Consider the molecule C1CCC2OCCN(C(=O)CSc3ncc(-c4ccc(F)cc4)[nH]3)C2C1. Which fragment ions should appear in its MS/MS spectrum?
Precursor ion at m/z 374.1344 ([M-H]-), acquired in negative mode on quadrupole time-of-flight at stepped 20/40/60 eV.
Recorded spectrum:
233.0191	100	C11H6FN2OS-
205.0245	48	C10H6FN2S-
192.0167	38	C9H5FN2S-
374.1347	13	C19H21FN3O2S-
159.0363	3	C9H4FN2-
161.0520	3	C9H6FN2-
191.0085	2	C9H4FN2S-
165.0044	2
CCS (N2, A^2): 189.1
